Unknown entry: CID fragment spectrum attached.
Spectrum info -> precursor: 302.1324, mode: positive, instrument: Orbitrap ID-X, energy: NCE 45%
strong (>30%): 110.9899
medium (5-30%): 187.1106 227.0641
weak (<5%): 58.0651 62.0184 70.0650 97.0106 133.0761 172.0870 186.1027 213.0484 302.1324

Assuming [M+H]+, subtracting the adduct gives 302.1324 - 1.0073 = 301.1251 Da for the neutral.
Tolerance 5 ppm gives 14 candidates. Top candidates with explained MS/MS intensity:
C8H21ClFN7S -0.2 ppm, 84%
C16H19N3OS +0.8 ppm, 100%
C8H23N5O3S2 +3.0 ppm, 18%
C13H20FN3O2S -3.0 ppm, 90%
C14H24NO2PS -4.7 ppm, 85%
The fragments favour C16H19N3OS (+0.8 ppm; RDBE 9).
Going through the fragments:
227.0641 C13H11N2S+, loss of C3H9NO
110.9899 C5H3OS+, loss of C11H17N3
70.0650 C4H8N+, loss of C12H12N2OS
Fragmentation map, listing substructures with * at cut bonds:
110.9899 *C(=O)c1cccs1
Identified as N-[2-(4-methylpiperazin-1-yl)phenyl]thiophene-2-carboxamide (C16H19N3OS); SMILES: CN1CCN(c2ccccc2NC(=O)c2cccs2)CC1
